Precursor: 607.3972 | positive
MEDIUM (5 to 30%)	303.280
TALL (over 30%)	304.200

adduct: [2M+H]+
formula: C17H25N3O2
instrument: Bruker timsTOF Pro 2
collision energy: 20 eV
ccs: 240.3
